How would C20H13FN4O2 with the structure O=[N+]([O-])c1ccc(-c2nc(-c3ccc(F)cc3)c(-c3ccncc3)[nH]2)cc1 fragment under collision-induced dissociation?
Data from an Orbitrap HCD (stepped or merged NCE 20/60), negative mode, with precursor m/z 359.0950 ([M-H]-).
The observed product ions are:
359.0932 100 C20H12FN4O2-
313.1009 25 C20H12FN3-
328.0879 20 C20H11FN3O-
300.0932 8
327.0801 8 C20H10FN3O-
329.0956 7 C20H12FN3O-
312.0931 4 C20H11FN3-
345.0903 3
